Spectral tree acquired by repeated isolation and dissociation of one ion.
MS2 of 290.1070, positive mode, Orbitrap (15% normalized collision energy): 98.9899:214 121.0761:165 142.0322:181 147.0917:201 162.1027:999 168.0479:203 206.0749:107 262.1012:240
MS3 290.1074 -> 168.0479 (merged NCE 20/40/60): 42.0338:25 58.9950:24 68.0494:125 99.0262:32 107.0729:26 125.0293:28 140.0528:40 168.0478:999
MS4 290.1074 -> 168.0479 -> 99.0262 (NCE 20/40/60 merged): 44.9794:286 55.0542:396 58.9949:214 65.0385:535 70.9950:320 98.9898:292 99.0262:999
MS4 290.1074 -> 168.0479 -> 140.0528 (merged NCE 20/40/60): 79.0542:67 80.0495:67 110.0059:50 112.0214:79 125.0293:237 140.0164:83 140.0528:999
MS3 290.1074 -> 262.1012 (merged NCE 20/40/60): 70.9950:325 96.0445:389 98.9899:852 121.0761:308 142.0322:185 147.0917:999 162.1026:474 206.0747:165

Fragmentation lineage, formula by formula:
C13H16N5OS+ -(N2)-> C13H16N3OS+
Question: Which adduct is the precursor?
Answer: [M+H]+
Question: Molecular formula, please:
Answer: C13H15N5OS
Question: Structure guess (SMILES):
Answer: Cc1nnsc1C(=O)N1CCN(c2ccccn2)CC1
